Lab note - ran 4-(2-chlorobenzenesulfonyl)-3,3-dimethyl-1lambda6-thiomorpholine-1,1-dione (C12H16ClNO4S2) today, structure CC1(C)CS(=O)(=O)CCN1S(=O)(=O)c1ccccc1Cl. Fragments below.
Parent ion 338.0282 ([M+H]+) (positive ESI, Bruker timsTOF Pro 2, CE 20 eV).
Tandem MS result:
203.989|1.00 <C7H7ClNO2S+>
174.962|0.37 <C6H4ClO2S+>
158.968|0.23 <C6H4ClOS+>
163.067|0.15 <C6H13NO2S+>
218.005|0.11 <C8H9ClNO2S+>
338.029|0.10 <C12H17ClNO4S2+>
244.021|0.08 <C10H11ClNO2S+>
265.971|0.07 <C8H9ClNO3S2+>
97.089|0.06 <C6H11N+>
111.001|0.05 <C6H4Cl+>
258.035|0.05 <C11H13ClNO2S+>
162.059|0.03 <C6H12NO2S+>
